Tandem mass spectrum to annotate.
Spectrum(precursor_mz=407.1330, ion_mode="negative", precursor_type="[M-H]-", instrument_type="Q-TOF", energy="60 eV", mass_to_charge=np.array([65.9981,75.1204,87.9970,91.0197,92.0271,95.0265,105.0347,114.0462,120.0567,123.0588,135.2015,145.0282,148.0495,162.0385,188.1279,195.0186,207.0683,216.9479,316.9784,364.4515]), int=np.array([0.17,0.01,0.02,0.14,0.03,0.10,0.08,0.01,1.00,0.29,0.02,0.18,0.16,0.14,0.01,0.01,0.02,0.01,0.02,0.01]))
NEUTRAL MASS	408.1409
PRECURSOR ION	C19H18F3N4O3-
FRAGMENTS	145.0282 C7H4F3-, 120.0567 C6H6N3-
FORMULA	C19H19F3N4O3
RDBE	11
GROUPS	amide, lactam, benzene ring, trifluoromethyl
SMILES	CCn1nc(C(=O)NC2CC(=O)N(Cc3ccccc3C(F)(F)F)C2)ccc1=O
